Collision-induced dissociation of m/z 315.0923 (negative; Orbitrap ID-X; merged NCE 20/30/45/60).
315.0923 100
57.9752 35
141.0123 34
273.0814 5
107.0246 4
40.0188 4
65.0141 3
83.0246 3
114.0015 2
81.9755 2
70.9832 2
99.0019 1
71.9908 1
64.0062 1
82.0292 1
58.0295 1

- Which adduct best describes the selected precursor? [M-H]-
- Write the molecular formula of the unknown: C15H16N4O2S
- Inferred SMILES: CC(=O)Nc1nc(C(=O)Nc2ccc3c(c2)N(C)CC3)cs1
